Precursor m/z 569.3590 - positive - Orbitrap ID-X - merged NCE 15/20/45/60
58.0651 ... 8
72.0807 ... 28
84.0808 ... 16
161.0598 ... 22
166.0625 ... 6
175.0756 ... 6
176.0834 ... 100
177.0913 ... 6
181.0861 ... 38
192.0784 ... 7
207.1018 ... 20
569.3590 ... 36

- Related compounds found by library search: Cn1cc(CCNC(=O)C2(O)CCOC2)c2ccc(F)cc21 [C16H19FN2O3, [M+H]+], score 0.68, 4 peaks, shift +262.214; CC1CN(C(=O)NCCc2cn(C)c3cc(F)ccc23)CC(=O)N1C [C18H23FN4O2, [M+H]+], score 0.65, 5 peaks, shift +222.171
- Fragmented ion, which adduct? [M+H]+
- What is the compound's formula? C33H48N2O6
- What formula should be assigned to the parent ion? C33H49N2O6+
- Main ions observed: 207.1018 C12H15O3+, 181.0861 C10H13O3+, 176.0834 C11H12O2+, 161.0598 C10H9O2+, 72.0807 C4H10N+
- Which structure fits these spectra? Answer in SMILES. COc1cc(C=CCCCN2CCCN(CCCC=Cc3cc(OC)c(OC)c(OC)c3)CC2)cc(OC)c1OC
